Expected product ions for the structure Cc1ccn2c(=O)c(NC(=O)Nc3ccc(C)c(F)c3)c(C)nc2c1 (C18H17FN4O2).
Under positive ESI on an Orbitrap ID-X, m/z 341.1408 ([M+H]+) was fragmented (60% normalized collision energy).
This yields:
216.077; I=100 [C11H10N3O2+] | 135.092; I=39 | 160.087; I=36 [C9H10N3+] | 133.076; I=31 [C8H9N2+] | 145.076; I=31 [C9H9N2+] | 190.098; I=25 [C10H12N3O+] | 188.082; I=22 [C10H10N3O+] | 162.103; I=21 [C9H12N3+] | 110.060; I=19 | 146.084; I=6 [C9H10N2+] | 135.055; I=5 [C7H7N2O+] | 147.079; I=3 [C8H9N3+] | 119.060; I=3 [C7H7N2+] | 147.092; I=3 [C9H11N2+] | 161.071; I=3 [C9H9N2O+] | 91.054; I=2 [C7H7+]
